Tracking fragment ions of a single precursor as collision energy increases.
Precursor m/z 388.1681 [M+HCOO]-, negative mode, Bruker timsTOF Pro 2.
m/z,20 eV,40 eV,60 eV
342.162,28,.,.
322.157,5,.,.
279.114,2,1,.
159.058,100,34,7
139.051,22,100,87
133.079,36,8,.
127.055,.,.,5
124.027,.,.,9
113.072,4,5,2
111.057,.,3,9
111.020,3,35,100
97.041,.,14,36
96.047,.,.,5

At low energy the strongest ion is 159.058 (C6H8FN2O2-), but at high energy 111.020 (C4H3N2O2-) outgrows it.
Formula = C19H22FN3O2
Smiles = CC(NC(=O)NC1CC1c1ccc2ccccc2c1)C(=O)NCCF
